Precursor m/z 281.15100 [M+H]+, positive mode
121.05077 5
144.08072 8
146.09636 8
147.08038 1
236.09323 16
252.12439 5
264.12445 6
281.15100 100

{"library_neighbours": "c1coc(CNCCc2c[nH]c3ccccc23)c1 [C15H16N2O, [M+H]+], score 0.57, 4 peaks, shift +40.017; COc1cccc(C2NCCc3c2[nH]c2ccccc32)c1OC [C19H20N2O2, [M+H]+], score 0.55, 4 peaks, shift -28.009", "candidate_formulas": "C15H16N6 (+0.3 ppm), C17H19F3 (-0.6 ppm), C11H21FN2O5 (+1.0 ppm), C13H25ClO4 (-1.5 ppm), C14H20F4O (-4.7 ppm); 10 CHNOPSFCl formulas within 5 ppm", "formula": "C15H16N6", "smiles": "c1cccc2c1C(CCN)CN2c1ncnc2[nH]ncc12", "instrument": "Orbitrap ID-X", "collision_energy": "NCE 20%"}
